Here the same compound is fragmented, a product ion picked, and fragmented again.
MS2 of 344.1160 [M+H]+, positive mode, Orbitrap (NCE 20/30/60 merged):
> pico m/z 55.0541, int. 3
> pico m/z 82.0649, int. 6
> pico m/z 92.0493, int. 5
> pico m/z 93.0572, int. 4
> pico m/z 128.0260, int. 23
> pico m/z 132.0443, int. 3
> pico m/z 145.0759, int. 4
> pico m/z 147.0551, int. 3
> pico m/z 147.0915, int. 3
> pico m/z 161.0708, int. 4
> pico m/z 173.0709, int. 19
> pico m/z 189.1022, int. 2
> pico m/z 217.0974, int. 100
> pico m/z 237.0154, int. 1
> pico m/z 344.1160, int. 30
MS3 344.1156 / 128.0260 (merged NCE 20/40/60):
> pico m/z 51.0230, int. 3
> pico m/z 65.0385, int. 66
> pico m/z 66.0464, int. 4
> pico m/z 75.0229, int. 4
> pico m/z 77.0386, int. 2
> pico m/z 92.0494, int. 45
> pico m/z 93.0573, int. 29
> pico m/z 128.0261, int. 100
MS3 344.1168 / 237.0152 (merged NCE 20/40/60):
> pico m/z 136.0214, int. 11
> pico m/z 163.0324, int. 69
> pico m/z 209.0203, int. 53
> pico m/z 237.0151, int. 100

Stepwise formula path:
C18H19ClN3O2+, minus C12H12N2O2 gives C6H7ClN+
1. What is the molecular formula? C18H18ClN3O2
2. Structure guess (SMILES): c1(NC(=O)Nc2cccc(N3CCCCC3=O)c2)ccccc1Cl
